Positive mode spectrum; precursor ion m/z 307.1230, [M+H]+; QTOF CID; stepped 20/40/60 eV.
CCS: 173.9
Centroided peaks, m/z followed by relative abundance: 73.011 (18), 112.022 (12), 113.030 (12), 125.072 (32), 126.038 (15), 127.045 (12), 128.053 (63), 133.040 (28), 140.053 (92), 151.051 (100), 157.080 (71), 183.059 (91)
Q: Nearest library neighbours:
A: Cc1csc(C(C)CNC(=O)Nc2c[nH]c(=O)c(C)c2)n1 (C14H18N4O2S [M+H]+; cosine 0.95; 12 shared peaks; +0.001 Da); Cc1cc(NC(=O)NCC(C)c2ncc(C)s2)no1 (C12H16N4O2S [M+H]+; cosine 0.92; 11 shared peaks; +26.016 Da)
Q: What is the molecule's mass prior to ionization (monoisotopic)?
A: 306.1150
Q: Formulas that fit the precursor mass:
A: C10H21ClF2N2O4 (-0.2 ppm), C14H18N4O2S (+2.2 ppm), C13H20ClF5 (-5.4 ppm), C13H22O6S (+6.6 ppm), C11H22N4O2S2 (-8.8 ppm); 41 CHNOPSFCl formulas within 10 ppm
Q: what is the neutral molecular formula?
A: C14H18N4O2S
Q: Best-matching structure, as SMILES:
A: Cc1cnc(C(C)CNC(=O)Nc2c[nH]c(=O)c(C)c2)s1
